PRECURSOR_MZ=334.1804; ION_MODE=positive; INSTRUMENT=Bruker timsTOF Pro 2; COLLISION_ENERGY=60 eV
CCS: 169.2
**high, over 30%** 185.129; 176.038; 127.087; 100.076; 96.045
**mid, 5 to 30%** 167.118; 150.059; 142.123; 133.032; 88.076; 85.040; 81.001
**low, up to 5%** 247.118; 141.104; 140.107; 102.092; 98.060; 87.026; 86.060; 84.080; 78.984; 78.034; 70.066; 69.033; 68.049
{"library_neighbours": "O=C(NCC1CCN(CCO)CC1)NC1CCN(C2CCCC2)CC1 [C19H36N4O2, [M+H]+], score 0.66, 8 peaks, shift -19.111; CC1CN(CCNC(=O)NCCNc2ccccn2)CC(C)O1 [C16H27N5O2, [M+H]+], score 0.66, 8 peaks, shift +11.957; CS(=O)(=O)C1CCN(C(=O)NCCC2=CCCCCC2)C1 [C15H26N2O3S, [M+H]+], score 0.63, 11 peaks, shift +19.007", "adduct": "[M+H]+", "formula": "C14H27N3O4S", "fragments": "185.129 C9H17N2O2+; 176.038 C6H10NO3S+; 133.032 C5H9O2S+; 127.087 C6H11N2O+; 100.076 C5H10NO+; 96.045 C5H6NO+; 85.040 C3H5N2O+; 81.001 CH5O2S+", "diagnostic_ions": "100.076 = methylene-morpholinium", "smiles": "C(NC(=O)N1CCC(S(C)(=O)=O)C1)C(C)CN1CCOCC1"}
